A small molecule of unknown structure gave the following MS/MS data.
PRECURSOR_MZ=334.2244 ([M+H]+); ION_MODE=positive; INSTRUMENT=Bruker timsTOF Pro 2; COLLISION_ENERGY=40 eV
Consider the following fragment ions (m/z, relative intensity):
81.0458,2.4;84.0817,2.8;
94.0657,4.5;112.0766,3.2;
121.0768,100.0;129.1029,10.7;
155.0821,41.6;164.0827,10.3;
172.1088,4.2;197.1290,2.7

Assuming [M+H]+, subtracting the adduct gives 334.2244 - 1.0073 = 333.2171 Da for the neutral.
Against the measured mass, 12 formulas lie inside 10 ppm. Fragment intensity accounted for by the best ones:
C14H28FN5O3 -1.5 ppm, 100%
C17H27N5O2 +1.9 ppm, 100%
C12H25F2N9 -8.9 ppm, 66%
C15H26F3N5 +9.3 ppm, 72%
Parsimony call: C17H27N5O2 (+1.9 ppm, RDBE 7) beats C14H28FN5O3, which covers the fragments equally but needs more heteroatom kinds.
What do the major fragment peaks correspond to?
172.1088 C7H14N3O2+, loss of C10H14N2
164.0827 C8H10N3O+, loss of C9H18N2O
155.0821 C7H11N2O2+, loss of C10H17N3
129.1029 C6H13N2O+, loss of C11H15N3O
121.0768 C7H9N2+, loss of C10H19N3O2
112.0766 C6H10NO+, loss of C11H18N4O
94.0657 C6H8N+, loss of C11H20N4O2
Bond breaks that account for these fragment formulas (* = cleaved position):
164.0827 *C(=O)NC1CCCn2nccc21
129.1029 *NC(=O)N1CC(*)CC1C
121.0768 *C1CCCn2nccc21
Conclusion: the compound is C1CN(C2CC(C)N(C(=O)NC3CCCn4nccc43)C2)CCO1, formula C17H27N5O2.
